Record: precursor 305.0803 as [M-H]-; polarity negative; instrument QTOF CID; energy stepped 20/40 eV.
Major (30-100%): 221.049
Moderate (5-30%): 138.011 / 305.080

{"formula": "C14H15ClN4O2", "smiles": "Cc1noc(CNc2ccc(C(=O)NC3CC3)c(Cl)c2)n1"}
